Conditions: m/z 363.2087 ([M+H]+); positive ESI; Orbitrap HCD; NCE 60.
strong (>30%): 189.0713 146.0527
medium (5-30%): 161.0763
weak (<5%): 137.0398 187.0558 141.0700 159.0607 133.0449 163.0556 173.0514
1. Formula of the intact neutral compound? C20H27FN2O3
2. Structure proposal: Cc1cc(F)ccc1-c1ccc(CNCC(C)(O)CN2CCOCC2)o1
